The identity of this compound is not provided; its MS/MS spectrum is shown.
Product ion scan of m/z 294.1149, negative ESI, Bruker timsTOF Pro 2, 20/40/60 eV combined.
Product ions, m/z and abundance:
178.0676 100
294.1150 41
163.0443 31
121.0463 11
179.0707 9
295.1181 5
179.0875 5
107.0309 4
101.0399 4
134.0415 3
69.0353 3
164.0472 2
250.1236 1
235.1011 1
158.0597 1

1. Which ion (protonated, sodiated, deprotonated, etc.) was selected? [M-H]-
2. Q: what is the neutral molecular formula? C15H18FNO4
3. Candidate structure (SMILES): CN(CC(=O)O)C(=O)c1ccc(F)c(COCC2CC2)c1
